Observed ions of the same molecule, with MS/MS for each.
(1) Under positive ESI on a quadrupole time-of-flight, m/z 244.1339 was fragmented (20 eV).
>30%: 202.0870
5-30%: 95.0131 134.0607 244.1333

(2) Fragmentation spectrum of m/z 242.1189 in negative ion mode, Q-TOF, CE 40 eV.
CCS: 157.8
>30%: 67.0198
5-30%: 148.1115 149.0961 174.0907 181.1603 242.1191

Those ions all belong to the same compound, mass 243.1266 from 244.1339 as [M+H]+; 243.1262 from 242.1189 as [M-H]-.
Which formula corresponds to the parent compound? C15H17NO2
Assign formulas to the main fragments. from the [M-H]- precursor, 174.0907 C11H12NO-; 148.1115 C10H14N-; 67.0198 C4H3O-
Give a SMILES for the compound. Cc1cccc(C(C)C)c1NC(=O)c1ccoc1
